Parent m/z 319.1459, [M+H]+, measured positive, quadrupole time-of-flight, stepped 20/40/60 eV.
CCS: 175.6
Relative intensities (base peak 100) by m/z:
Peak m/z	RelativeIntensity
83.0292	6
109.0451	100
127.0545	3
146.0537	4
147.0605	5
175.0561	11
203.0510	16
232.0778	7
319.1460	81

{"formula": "C17H19FN2O3", "smiles": "c1cc(CNC(=O)c2occc2CN2CCOCC2)ccc1F"}
